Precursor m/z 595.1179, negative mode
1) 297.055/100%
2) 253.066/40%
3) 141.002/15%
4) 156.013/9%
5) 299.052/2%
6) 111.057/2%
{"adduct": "[2M-H]-", "formula": "C12H14N2O5S", "smiles": "O=C(CNS(=O)(=O)c1ccc(C(=O)O)cc1)NC1CC1", "instrument": "Bruker timsTOF Pro 2", "collision_energy": "stepped 20/40/60 eV", "ccs": "221.4"}
